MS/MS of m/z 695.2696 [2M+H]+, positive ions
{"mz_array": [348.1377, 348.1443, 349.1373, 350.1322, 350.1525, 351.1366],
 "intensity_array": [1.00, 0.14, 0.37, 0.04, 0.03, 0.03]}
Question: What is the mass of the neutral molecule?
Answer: 347.1304
Question: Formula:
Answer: C17H21N3O3S
Question: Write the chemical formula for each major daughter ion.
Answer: 348.1377 C17H22N3O3S+
Question: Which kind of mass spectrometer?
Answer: Bruker timsTOF Pro 2
Question: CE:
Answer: 20 eV
